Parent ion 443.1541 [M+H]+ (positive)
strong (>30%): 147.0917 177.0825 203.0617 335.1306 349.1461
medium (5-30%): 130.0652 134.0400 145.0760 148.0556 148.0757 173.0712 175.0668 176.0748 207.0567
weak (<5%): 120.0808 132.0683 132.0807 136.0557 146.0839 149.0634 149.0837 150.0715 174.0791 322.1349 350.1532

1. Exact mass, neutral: 442.1475
2. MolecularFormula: C22H23FN4O3S
3. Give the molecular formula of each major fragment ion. 349.1461 C20H18FN4O+, 335.1306 C19H16FN4O+, 203.0617 C11H8FN2O+, 177.0825 C10H10FN2+, 175.0668 C10H8FN2+, 173.0712 C10H9N2O+, 147.0917 C9H11N2+, 145.0760 C9H9N2+
4. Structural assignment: CCS(=O)(=O)N1CCCc2cc(NC(=O)c3cc(-c4ccc(F)cc4)nn3C)ccc21
5. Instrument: Orbitrap ID-X
6. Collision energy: NCE 60%
